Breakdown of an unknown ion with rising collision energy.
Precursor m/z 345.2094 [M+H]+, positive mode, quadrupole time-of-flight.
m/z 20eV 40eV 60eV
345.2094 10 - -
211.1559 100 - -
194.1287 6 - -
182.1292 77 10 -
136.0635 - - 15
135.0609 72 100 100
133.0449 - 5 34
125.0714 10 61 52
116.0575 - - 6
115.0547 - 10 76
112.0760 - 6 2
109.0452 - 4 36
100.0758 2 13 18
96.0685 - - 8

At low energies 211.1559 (C10H19N4O+) dominates the spectrum; 135.0609 (C9H8F+) does so at high energies.
Fragments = 211.1559 C10H19N4O+, 182.1292 C9H16N3O+, 135.0609 C9H8F+, 133.0449 C9H6F+, 125.0714 C6H9N2O+, 115.0547 C9H7+, 109.0452 C7H6F+, 100.0758 C5H10NO+
Formula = C19H25FN4O
Smiles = CN1CCOC(CNC2CCc3ccc(F)cc32)C1c1ccnn1C
